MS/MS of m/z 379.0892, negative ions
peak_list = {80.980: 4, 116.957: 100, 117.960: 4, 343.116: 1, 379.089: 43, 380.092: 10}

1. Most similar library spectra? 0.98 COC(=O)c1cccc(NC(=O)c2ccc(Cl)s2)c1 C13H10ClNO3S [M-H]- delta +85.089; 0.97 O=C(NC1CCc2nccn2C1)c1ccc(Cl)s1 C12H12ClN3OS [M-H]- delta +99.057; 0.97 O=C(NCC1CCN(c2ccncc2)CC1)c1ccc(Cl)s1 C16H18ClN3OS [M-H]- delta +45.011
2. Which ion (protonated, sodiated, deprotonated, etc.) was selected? [M-H]-
3. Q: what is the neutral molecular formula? C18H21ClN2O3S
4. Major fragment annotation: 116.957 C4H2ClS-; 80.980 C4HS-
5. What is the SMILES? COc1ccc(C(CNC(=O)c2ccc(Cl)s2)N2CCOCC2)cc1
6. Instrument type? Bruker timsTOF Pro 2
7. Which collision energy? 20 eV
8. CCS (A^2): 194.8
